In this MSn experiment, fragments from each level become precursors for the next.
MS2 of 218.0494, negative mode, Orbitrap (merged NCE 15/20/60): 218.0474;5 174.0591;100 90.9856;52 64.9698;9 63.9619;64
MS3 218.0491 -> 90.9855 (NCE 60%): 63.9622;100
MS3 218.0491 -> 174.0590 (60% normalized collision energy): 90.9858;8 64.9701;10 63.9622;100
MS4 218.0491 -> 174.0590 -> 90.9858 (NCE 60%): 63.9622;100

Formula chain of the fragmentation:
C8H12NO4S- -(C6H9NO2)-> C2H3O2S-
C8H12NO4S- -(CO2)-> C7H12NO2S- -(C5H9N)-> C2H3O2S-
How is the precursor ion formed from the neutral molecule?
[M-H]-
Best-fit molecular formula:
C8H13NO4S
Which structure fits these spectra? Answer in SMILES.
CC12CCCN1S(=O)(=O)C(C(=O)O)C2
